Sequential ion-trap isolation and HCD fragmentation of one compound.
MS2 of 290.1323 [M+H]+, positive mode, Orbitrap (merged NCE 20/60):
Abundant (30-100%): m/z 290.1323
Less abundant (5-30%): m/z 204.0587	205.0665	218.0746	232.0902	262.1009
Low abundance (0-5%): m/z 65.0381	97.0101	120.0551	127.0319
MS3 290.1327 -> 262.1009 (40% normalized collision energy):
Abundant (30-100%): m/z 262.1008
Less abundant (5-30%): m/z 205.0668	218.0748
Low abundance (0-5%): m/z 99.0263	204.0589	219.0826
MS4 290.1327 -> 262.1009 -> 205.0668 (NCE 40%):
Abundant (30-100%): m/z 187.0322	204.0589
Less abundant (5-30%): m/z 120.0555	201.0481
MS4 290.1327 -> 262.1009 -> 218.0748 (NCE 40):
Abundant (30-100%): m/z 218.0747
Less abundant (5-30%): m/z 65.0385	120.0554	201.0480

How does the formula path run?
C15H20N3OS+ -(C2H4)-> C13H16N3OS+ -(C3H5O)-> C10H11N3S+
C15H20N3OS+ -(C2H4)-> C13H16N3OS+ -(C2H4O)-> C11H12N3S+
1. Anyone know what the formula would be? C15H19N3OS
2. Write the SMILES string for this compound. CCNc1cc(-c2nc(C3CCOCC3)cs2)ccn1
